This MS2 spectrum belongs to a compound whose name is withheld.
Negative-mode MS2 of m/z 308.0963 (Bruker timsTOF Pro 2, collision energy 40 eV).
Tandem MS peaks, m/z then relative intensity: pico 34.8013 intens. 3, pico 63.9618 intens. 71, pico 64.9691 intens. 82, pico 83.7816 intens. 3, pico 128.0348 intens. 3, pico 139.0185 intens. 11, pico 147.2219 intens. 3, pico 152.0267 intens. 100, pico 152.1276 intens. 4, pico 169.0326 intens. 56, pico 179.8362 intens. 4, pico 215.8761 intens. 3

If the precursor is [M-H]-, then M = 308.0963 + 1.0073 = 309.1036 Da.
Got 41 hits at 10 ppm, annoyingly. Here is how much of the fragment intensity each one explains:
C15H19NO4S +0.3 ppm, 94%
C9H20N5O3PS +3.7 ppm, 94%
C8H16FN7O3S +5.3 ppm, 95%
C11H15N7O2S +9.0 ppm, 95%
Coverage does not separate C15H19NO4S from C11H15N7O2S; the formula is C15H19NO4S (+0.3 ppm, RDBE 7).
Fragments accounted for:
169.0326 C8H9O2S-, loss of C7H9NO2
64.9691 HO2S-, loss of C15H17NO2
63.9618 O2S-, loss of C15H18NO2
Which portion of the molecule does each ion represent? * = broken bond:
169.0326 *S(=O)(=O)c1ccc(C)cc1C
The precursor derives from rac-(1R,6S)-2-(2,4-dimethylbenzenesulfonyl)-2-azabicyclo[4.1.0]heptane-1-carboxylic acid (C15H19NO4S), SMILES c1(C)cc(C)ccc1S(=O)(=O)N1CCCC2CC21C(=O)O.
Stereochemistry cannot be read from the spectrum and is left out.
